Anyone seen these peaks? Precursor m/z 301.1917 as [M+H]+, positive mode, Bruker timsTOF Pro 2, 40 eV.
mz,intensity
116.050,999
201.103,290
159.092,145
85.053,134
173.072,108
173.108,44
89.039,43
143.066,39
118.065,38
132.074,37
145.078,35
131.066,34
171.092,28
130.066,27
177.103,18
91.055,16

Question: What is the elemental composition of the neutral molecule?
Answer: C18H24N2O2
Question: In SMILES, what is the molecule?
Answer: COC1CCCC1C1COCCN1Cc1ccccc1C#N
